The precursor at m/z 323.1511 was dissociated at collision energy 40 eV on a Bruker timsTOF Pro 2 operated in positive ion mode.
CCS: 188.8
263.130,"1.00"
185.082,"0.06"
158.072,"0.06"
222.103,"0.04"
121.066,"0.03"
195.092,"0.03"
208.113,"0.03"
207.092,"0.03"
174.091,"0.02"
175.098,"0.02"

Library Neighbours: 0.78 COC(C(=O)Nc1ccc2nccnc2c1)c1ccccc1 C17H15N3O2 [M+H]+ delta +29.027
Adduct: [M+H]+
Formula: C18H18N4O2
Fragments: 263.130 C16H15N4+; 185.082 C10H9N4+; 158.072 C9H8N3+
Smiles: COC(C(=O)Nc1ccc(-c2nc(C)n[nH]2)cc1)c1ccccc1
